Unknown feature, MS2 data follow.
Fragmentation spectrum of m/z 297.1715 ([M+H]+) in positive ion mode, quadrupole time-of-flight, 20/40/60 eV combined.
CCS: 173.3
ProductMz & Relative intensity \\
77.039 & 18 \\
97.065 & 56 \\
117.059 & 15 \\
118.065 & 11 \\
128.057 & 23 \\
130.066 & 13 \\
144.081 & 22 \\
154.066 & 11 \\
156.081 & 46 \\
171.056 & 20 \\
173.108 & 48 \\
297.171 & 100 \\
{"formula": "C17H20N4O", "smiles": "CC1(C)CC1C(=O)N1CCc2c(nnn2-c2ccccc2)C1"}
